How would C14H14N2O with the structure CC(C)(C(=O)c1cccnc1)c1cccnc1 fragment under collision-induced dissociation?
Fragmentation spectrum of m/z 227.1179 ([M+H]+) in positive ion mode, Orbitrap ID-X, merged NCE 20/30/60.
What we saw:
m/z = 79.041 | h = 8.4 | ion = C5H5N+
m/z = 93.057 | h = 3.7
m/z = 106.065 | h = 47.3 | ion = C7H8N+
m/z = 120.080 | h = 59.2 | ion = C8H10N+
m/z = 121.088 | h = 100.0 | ion = C8H11N+
m/z = 227.118 | h = 92.7 | ion = C14H15N2O+
